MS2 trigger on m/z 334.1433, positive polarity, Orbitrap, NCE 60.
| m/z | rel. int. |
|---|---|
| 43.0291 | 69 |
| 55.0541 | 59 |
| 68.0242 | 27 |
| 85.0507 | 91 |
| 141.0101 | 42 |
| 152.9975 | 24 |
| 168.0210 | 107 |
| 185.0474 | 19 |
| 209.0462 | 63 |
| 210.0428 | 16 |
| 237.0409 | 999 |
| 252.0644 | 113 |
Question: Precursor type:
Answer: [M+H]+
Question: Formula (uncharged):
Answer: C16H20ClN5O
Question: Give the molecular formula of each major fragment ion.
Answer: 252.0644 C10H11ClN5O+, 237.0409 C9H8ClN5O+, 209.0462 C11H5N4O+
Question: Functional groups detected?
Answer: methoxy, benzene ring, aryl chloride
Question: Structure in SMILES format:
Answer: COc1ccc(Cl)cc1-c1nc(N)nc(NC2CCCCC2)n1
